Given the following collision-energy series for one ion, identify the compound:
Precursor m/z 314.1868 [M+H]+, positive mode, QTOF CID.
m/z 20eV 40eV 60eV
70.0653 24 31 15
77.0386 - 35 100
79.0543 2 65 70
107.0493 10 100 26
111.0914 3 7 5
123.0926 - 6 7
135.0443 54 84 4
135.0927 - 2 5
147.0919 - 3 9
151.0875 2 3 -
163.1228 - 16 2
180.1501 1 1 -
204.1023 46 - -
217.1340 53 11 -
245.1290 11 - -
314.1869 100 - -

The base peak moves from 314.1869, C18H24N3O2+, at the lowest energy to 77.0386, C6H5+, at the highest.
FRAGMENTS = 217.1340 C13H17N2O+, 204.1023 C12H14NO2+, 163.1228 C10H15N2+, 135.0443 C8H7O2+, 107.0493 C7H7O+, 79.0543 C6H7+, 77.0386 C6H5+, 70.0653 C4H8N+
FORMULA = C18H23N3O2
SMILES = Cc1nn(C)c(C)c1C1CCCN1C(=O)C1CC1c1ccco1
